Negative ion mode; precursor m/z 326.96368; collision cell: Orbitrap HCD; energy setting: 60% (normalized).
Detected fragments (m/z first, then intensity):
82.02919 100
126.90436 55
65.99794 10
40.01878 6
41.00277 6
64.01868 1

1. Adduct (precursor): [M-H]-
2. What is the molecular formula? C11H9IN2O2
3. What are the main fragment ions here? 126.90436 I-, 82.02919 C4H4NO-, 65.99794 C3NO-
4. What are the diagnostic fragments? 126.90436 = iodide
5. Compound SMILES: Cc1oncc1C(=O)Nc1ccc(I)cc1
